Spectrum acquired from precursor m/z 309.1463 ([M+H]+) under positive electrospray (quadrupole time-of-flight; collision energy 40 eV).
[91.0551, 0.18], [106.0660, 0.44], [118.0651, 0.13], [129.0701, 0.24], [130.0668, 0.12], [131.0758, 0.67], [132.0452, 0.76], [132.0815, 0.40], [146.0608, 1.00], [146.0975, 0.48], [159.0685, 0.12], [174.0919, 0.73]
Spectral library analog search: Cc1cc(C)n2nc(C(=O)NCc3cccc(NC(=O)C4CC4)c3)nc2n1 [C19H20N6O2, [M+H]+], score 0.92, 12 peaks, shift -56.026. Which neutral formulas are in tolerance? C16H16N6O (+1.5 ppm), C16H24N2S2 (+3.0 ppm), C21H18F2 (+4.4 ppm); 35 CHNOPSFCl formulas within 10 ppm. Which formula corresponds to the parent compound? C16H16N6O. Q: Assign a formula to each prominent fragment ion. 174.0919 C11H12NO+; 146.0975 C10H12N+; 146.0608 C9H8NO+; 132.0452 C8H6NO+; 106.0660 C7H8N+. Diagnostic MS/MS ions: 91.0551 = benzyl/tropylium. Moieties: amide, benzene ring, pyrazole, pyrimidine. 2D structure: O=C(Nc1cccc(CNc2ncnc3[nH]ncc23)c1)C1CC1.
